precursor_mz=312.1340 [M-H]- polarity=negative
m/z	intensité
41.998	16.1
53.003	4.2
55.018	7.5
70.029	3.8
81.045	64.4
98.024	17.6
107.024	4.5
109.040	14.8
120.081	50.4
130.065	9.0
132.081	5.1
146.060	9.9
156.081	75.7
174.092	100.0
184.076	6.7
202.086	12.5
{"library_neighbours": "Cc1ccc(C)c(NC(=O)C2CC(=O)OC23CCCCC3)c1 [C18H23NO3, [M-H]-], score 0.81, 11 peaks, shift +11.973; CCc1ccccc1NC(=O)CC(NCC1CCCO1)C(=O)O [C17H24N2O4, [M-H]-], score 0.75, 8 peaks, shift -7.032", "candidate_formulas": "C12H28ClN3S2 (-0.1 ppm), C12H19F4N3O2 (-0.2 ppm), C17H19N3O3 (-4.4 ppm), C8H21FN7O3P (-4.7 ppm); 19 CHNOPSFCl formulas within 5 ppm", "formula": "C17H19N3O3", "groups": "amide; benzene ring; furan", "smiles": "C(=O)(CCC(=O)Nc1ccc(C)cc1C)NN=Cc1ccco1", "instrument": "Orbitrap ID-X", "collision_energy": "60% (normalized)"}
